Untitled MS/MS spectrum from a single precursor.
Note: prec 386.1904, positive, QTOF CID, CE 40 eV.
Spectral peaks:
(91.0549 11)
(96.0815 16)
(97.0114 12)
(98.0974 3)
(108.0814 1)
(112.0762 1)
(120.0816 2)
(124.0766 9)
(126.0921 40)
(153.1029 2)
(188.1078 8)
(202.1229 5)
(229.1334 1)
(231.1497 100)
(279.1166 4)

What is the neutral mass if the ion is [M+H]+? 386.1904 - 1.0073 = 385.1831 Da.
formula_candidates=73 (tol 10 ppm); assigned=C21H27N3O2S; error=+1.9 ppm; rdbe=10
My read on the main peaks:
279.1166 C14H19N2O2S+, loss of C7H9N
231.1497 C14H19N2O+, loss of C7H9NOS
202.1229 C13H16NO+, loss of C8H12N2OS
188.1078 C12H14NO+, loss of C9H14N2OS
126.0921 C7H12NO+, loss of C14H16N2OS
124.0766 C7H10NO+, loss of C14H18N2OS
97.0114 C5H5S+, loss of C16H23N3O2
96.0815 C6H10N+, loss of C15H18N2O2S
91.0549 C7H7+, loss of C14H21N3O2S; benzyl/tropylium
Cleaved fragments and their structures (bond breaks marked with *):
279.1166 *C(=O)C1CCN(CC(=O)N(C)Cc2ccsc2)CC1
231.1497 *CN1CCC(C(=O)NCc2ccccc2)CC1
202.1229 *CCC(CC*)C(=O)NCc1ccccc1
97.0114 *Cc1ccsc1
Structure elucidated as CN(Cc1ccsc1)C(=O)CN1CCC(C(=O)NCc2ccccc2)CC1; its formula is C21H27N3O2S.
